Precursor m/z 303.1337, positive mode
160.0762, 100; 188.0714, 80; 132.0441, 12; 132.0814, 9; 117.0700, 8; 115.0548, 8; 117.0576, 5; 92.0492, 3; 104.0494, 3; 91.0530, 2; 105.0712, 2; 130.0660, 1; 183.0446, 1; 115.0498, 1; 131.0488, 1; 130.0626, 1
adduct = [M+H]+
candidate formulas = C14H20F2N2OS (-0.1 ppm), C16H18N2O4 (-0.8 ppm), C13H22ClF3O2 (+1.3 ppm), C10H24Cl2N4O2 (-4.0 ppm), C8H23ClN6O2S (-9.1 ppm); 40 CHNOPSFCl formulas within 10 ppm
formula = C16H18N2O4
fragments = 188.0714 C11H10NO2+; 160.0762 C10H10NO+; 132.0814 C9H10N+; 132.0441 C8H6NO+; 117.0700 C9H9+
smiles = O=C(COC(=O)c1cccc(N2CCCC2=O)c1)NC1CC1
instrument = Bruker timsTOF Pro 2
collision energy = 40 eV
ccs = 171.3
